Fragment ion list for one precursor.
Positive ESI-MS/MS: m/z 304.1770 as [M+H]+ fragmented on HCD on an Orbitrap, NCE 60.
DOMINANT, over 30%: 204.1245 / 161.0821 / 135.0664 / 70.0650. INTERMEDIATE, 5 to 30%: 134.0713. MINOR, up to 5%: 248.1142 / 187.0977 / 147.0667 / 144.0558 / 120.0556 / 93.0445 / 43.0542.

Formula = C15H21N5O2
Smiles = CC(C)(C)OC(=O)N1CCN(c2ncnc3cc[nH]c23)CC1
